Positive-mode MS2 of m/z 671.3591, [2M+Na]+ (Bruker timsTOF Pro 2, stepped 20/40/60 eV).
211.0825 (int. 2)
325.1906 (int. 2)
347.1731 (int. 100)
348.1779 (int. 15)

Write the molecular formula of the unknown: C20H24N2O2. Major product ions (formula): 347.1731 C20H24N2NaO2+. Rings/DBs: 10.
